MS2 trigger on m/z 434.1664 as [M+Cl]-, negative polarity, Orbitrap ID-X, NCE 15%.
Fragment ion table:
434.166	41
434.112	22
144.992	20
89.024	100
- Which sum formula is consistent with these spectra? C22H26FN3O3
- Resolved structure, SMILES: COc1cccc(CNC(=O)N2CCC(C(=O)NCc3ccc(F)cc3)CC2)c1
